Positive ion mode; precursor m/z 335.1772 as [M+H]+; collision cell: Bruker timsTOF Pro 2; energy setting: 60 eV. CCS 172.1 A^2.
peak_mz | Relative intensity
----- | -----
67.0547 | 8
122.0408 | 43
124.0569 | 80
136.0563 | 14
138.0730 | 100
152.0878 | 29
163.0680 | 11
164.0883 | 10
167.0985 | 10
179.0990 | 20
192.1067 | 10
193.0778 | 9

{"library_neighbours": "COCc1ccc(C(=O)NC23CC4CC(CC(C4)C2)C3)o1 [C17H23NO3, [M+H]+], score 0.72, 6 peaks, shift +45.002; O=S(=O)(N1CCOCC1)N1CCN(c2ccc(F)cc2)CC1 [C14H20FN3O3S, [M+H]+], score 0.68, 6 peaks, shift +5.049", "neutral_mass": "334.1693", "formula": "C18H23FN2O3", "fragments": "179.0990 C10H12FN2+, 152.0878 C9H11FN+, 138.0730 C8H9FN+, 124.0569 C7H7FN+, 122.0408 C7H5FN+", "smiles": "O=C(O)C1(C(=O)N2CCCN(c3ccccc3F)CC2)CCCC1"}
